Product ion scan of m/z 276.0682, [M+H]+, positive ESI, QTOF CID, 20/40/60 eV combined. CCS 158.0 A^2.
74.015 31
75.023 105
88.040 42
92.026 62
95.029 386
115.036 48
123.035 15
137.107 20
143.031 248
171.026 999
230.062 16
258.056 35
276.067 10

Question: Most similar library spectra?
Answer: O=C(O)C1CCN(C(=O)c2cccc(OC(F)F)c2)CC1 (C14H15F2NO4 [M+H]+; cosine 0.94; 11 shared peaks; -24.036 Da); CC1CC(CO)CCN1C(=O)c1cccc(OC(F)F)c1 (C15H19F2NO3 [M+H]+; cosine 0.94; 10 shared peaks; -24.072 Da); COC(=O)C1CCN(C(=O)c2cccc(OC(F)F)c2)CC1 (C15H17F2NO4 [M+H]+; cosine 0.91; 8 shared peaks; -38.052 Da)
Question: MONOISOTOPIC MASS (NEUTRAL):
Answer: 275.0605
Question: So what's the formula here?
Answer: C11H11F2NO5
Question: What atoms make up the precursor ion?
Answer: C11H12F2NO5+
Question: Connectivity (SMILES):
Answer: O=C(NC(CO)C(=O)O)c1cccc(OC(F)F)c1
